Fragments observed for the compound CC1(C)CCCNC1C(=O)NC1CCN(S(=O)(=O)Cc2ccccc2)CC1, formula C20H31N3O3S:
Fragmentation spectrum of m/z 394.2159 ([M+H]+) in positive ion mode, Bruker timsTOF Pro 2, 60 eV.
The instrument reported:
112.1125 100 C7H14N+
97.0889 9 C6H11N+
96.0812 8 C6H10N+
95.0860 3 C7H11+
91.0546 30 C7H7+
84.0813 14 C5H10N+
82.0656 2 C5H8N+
Collision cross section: 190.7
